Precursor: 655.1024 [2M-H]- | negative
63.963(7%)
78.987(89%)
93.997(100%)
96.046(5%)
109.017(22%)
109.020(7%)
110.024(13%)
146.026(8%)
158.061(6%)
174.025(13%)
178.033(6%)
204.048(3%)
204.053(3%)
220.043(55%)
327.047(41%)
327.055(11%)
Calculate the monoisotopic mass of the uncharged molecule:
328.0551
Write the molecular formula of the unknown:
C13H16N2O4S2
Compound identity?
5-(methanesulfonamidomethyl)-N-[(5-methylthiophen-2-yl)methyl]furan-2-carboxamide
Report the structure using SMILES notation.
Cc1ccc(CNC(=O)c2ccc(CNS(C)(=O)=O)o2)s1
MS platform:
Bruker timsTOF Pro 2
CE:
60 eV
CCS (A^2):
238.0
